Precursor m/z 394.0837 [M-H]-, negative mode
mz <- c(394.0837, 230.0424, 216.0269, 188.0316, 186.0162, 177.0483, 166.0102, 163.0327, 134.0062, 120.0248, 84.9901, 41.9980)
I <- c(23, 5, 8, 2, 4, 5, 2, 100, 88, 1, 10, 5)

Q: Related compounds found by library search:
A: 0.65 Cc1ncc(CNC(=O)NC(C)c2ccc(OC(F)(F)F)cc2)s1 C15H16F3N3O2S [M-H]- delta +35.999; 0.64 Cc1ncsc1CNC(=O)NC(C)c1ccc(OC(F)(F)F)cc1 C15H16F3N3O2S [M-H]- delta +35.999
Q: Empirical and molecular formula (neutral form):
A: C18H16F3N3O2S
Q: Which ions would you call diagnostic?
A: 41.9980 = cyanate
Q: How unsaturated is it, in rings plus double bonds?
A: 11
Q: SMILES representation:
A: CN(CC(=O)NCc1ccc(OC(F)(F)F)cc1)c1nc2ccccc2s1
Q: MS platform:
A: Orbitrap ID-X
Q: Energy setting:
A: NCE 30
